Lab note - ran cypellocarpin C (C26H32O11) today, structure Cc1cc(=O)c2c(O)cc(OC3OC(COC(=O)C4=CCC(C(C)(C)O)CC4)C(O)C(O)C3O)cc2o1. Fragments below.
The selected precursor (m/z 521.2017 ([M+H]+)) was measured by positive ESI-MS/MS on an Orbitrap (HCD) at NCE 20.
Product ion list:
149.096   37% C10H13O+; 167.107   10% C10H15O2+; 193.050   100% C10H9O4+; 293.139   9% C16H21O5+; 311.150   15% C16H23O6+; 503.191   6% C26H31O10+
